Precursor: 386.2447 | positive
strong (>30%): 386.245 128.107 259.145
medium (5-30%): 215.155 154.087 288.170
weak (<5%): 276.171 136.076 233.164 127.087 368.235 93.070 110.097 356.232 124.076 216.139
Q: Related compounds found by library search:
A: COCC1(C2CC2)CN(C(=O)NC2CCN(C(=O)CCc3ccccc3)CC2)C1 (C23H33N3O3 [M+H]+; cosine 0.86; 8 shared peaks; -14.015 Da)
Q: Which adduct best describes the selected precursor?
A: [M+H]+
Q: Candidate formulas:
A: C22H31N3O3 (+2.3 ppm), C15H28FN9O2 (+6.3 ppm), C19H35N3O3S (-6.5 ppm), C16H36ClN3O5 (+8.0 ppm), C19H33ClFN5 (-8.9 ppm); 44 CHNOPSFCl formulas within 10 ppm
Q: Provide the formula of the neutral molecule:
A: C22H31N3O3
Q: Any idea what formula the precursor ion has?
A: C22H32N3O3+
Q: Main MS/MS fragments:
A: 259.145 C15H19N2O2+, 215.155 C14H19N2+, 128.107 C7H14NO+
Q: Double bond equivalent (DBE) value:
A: 9
Q: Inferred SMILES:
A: O=C(CCc1ccccc1)N1CCC(NC(=O)N2CCC3(CCO3)CC2)CC1
Q: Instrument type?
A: Bruker timsTOF Pro 2
Q: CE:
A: 20 eV
Q: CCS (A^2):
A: 186.2
